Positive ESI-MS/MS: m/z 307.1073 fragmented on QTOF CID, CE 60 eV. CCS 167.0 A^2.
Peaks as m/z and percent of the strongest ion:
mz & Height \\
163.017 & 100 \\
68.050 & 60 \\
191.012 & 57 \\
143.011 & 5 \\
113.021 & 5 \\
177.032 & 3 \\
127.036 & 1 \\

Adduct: [M+H]+
Neutral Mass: 306.0991
Precursor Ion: C13H15F4N2O2+
Fragments: 191.012 C8H3F4O+, 143.011 C7H2F3+, 68.050 C4H6N+
Formula: C13H14F4N2O2
Rdbe: 6
Groups: amide; methoxy; secondary amine; benzene ring; pyrrolidine; trifluoromethyl; aryl fluoride
Smiles: COC1CNCC1NC(=O)c1cccc(C(F)(F)F)c1F
